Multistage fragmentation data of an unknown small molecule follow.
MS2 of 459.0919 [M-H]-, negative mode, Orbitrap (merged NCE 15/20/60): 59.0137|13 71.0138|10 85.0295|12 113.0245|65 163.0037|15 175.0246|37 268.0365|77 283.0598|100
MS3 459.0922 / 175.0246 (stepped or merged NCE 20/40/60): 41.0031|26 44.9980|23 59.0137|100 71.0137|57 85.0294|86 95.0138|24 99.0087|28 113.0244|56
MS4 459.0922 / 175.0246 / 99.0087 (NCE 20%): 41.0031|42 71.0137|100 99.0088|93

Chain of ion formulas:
C22H19O11-, minus C16H12O5 gives C6H7O6-, minus C2H4O3 gives C4H3O3-
1. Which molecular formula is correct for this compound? C22H20O11
2. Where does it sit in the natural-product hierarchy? Shikimates and Phenylpropanoids > Flavonoids > Flavones
3. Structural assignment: COc1c(OC2OC(C(=O)O)C(O)C(O)C2O)cc(O)c2c(=O)cc(-c3ccccc3)oc12
4. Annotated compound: Wogonoside
5. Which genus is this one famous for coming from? Scutellaria
